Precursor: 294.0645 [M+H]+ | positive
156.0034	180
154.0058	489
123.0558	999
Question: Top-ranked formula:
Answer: C13H12ClN3O3
Question: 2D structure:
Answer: CCc1cc(C(=O)Nc2ccc(C(=O)O)c(Cl)c2)n[nH]1
Question: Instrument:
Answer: Bruker timsTOF Pro 2
Question: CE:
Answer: 20 eV
Question: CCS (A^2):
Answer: 170.8
